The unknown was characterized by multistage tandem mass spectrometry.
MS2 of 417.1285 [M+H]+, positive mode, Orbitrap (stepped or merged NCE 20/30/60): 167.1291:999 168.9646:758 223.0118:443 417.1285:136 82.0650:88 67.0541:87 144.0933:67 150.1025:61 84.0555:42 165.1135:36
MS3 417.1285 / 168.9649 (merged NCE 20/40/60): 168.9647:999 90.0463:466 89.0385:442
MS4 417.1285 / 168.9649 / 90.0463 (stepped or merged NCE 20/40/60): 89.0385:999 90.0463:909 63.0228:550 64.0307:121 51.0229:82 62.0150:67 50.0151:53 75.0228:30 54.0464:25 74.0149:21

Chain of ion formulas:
C20H26BrN4O+, minus C13H20N4O gives C7H6Br+
Elemental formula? C20H25BrN4O. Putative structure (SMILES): C1(C(=O)N2CCC(c3nncn3C)CC2)(c2cccc(Br)c2)CCCC1.
